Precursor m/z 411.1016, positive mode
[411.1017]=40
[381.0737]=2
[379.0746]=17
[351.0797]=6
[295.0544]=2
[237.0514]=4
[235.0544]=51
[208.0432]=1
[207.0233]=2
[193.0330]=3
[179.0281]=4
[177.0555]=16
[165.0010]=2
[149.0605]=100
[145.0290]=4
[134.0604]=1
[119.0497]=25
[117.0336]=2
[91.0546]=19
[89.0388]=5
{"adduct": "[M+H]+", "neutral_mass": "410.0936", "formula": "C21H18N2O5S", "fragments": "149.0605 C9H9O2+, 119.0497 C8H7O+, 91.0546 C7H7+", "groups": "ester; amide; methoxy; benzene ring; thiazole", "name": "methyl 2-(2-{[4-(2,3-dihydro-1,4-benzodioxin-6-yl)-1,3-thiazol-2-yl]carbamoyl}phenyl)acetate", "smiles": "O(C)C(=O)Cc1ccccc1C(=O)Nc1nc(-c2ccc3c(c2)OCCO3)cs1", "instrument": "Bruker timsTOF Pro 2", "collision_energy": "stepped 20/40/60 eV", "ccs": "198.4"}
